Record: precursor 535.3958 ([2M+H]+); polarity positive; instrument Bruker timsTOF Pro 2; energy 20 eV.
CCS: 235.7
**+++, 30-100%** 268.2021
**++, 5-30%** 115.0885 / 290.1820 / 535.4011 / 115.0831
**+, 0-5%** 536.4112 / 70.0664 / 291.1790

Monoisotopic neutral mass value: 267.1947. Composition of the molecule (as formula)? C14H25N3O2. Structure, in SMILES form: O=C1CC(CNC(=O)NCC2CCCCCC2)CN1.
